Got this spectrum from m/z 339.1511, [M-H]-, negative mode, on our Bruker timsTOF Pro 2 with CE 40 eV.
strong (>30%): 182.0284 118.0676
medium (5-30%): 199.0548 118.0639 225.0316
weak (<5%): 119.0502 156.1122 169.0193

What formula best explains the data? C15H24N4O3S
SMILES: CN1CCCC(NC(=O)NCCc2ccc(S(N)(=O)=O)cc2)C1
What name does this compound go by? 3-(1-methylpiperidin-3-yl)-1-[2-(4-sulfamoylphenyl)ethyl]urea
